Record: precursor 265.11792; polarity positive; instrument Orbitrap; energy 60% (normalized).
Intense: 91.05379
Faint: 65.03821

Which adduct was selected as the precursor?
[M+H]+
Candidate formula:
C13H16N2O4
Exercise: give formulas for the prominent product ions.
91.05379 C7H7+
What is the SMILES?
O=C(O)C1CN(C(=O)OCc2ccccc2)CCN1
